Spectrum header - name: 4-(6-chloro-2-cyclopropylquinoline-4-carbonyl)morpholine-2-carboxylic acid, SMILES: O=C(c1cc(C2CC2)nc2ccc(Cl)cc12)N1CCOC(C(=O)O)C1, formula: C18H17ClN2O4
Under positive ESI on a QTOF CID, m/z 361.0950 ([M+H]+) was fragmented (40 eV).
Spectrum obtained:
Tall (>30%):
203.0506 204.0581 [C12H11ClN+] 229.0535 [C13H10ClN2+] 234.0690 333.1008 [C17H18ClN2O3+] 361.0955 [C18H18ClN2O4+]
Medium (5-30%):
202.0424 [C12H9ClN+] 305.1059 [C16H18ClN2O2+]
Ion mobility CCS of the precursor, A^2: 181.5
